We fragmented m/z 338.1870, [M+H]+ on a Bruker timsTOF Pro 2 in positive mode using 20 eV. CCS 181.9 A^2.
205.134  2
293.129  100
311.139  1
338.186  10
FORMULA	C20H23N3O2
SMILES	Cc1ccc(C(=O)N(C)C)cc1NC1CCN(c2ccccc2)C1=O
